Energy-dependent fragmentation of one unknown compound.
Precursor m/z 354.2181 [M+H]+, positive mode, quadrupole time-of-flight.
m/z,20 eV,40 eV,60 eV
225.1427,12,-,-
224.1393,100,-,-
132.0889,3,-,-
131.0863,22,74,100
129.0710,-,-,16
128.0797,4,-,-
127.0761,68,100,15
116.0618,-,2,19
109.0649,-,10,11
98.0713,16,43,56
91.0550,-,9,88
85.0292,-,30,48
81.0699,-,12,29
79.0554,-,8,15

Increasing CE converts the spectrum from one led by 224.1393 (C11H18N3O2+) to one led by 131.0863 (C10H11+).
1. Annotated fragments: 224.1393 C11H18N3O2+, 131.0863 C10H11+, 129.0710 C10H9+, 127.0761 C7H11O2+, 116.0618 C9H8+, 109.0649 C7H9O+, 98.0713 C4H8N3+, 91.0550 C7H7+
2. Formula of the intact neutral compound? C21H27N3O2
3. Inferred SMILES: C1CCC(n2ncc(C)c2NC(=O)CCC2CCCO2)c2ccccc21
